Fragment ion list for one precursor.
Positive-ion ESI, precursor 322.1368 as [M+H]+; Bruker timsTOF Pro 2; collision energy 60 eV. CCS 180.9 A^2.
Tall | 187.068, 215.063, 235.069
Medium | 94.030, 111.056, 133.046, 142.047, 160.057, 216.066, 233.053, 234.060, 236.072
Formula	C16H17F2N3O2
Smiles	CCCOc1cncc(NC(=O)C(N)c2ccc(F)cc2F)c1
